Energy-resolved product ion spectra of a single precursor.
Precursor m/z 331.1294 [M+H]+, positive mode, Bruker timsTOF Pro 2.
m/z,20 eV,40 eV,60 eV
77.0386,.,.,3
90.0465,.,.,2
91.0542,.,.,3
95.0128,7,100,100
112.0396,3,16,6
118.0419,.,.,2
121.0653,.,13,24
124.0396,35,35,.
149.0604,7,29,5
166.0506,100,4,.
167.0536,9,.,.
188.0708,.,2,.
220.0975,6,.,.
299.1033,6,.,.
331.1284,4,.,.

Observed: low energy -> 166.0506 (C8H8NO3+) base peak; high energy -> 95.0128 (C5H3O2+) base peak.
{"formula": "C17H18N2O5", "name": "methyl 4-({3-[(furan-2-yl)formamido]propanamido}methyl)benzoate", "smiles": "COC(=O)c1ccc(CNC(=O)CCNC(=O)c2ccco2)cc1"}
